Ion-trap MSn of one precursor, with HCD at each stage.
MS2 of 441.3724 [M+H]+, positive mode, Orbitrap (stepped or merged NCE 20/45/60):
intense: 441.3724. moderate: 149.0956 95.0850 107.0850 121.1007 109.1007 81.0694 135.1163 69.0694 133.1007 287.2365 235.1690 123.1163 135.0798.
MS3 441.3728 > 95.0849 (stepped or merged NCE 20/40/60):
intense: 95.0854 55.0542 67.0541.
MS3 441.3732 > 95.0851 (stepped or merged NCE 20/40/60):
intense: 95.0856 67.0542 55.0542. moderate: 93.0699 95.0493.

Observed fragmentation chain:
C30H49O2+ -(C23H38O2)-> C7H11+
C30H49O2+ -(C23H38O2)-> C7H11+
formula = C30H48O2
name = neoilexonol
smiles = CC1CCC2(C)CCC3(C)C(=CC(=O)C4C5(C)CCC(O)C(C)(C)C5CCC43C)C2C1C
